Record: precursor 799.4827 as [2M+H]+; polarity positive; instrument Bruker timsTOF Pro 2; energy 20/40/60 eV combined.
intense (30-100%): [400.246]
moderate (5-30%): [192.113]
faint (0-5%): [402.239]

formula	C20H29N7O2
fragments	400.246 C20H30N7O2+, 192.113 C10H14N3O+
smiles	CN(C)c1ccc(CCNC(=O)N2CCC(C3CC3)C2c2n[nH]c(=O)n2C)cn1
